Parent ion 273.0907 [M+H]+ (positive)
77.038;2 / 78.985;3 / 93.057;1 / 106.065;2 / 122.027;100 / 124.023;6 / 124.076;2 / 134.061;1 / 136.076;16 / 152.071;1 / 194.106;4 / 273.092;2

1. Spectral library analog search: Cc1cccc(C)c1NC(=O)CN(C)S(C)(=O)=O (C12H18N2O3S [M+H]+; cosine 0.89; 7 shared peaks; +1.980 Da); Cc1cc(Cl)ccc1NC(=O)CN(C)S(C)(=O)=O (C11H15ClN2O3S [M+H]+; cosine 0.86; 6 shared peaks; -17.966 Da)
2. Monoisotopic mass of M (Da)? 272.0831
3. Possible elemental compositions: C11H16N2O4S (+1.3 ppm), C10H21ClO4S (-5.5 ppm), C9H19ClFN2O2P (-8.3 ppm); 39 CHNOPSFCl formulas within 10 ppm
4. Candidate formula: C11H16N2O4S
5. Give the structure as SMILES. COc1cccc(NC(=O)CN(C)S(C)(=O)=O)c1
6. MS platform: Bruker timsTOF Pro 2
7. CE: 20/40/60 eV combined
8. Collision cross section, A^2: 159.2
